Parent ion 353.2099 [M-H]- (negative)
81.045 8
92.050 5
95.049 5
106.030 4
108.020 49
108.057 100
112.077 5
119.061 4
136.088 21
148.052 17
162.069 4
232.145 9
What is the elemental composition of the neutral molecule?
C19H26N6O
Can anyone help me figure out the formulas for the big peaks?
136.088 C7H10N3-, 108.057 C5H6N3-, 108.020 C4H2N3O-
2D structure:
O=C(Nc1c[nH]nc1C1CCCN(c2cncc(C)n2)C1)C1CCCC1
MS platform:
Bruker timsTOF Pro 2
Energy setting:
60 eV
Collision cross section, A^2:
194.4
